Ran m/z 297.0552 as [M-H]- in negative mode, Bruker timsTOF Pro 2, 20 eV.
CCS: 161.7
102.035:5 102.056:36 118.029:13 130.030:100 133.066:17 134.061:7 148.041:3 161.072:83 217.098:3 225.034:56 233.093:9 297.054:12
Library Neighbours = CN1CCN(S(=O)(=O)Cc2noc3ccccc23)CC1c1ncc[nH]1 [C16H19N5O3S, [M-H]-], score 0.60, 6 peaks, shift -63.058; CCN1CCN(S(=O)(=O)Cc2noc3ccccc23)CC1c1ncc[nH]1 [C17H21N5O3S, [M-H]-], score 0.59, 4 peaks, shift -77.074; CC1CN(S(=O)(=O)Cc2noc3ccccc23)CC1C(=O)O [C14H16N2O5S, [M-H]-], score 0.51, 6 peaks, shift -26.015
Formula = C12H14N2O5S
Precursor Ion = C12H13N2O5S-
Fragments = 225.034 C9H9N2O3S-; 130.030 C8H4NO-; 102.056 C4H8NO2-
Rdbe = 7
Smiles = c1cccc2onc(CS(=O)(=O)N(C)CCC(=O)O)c12
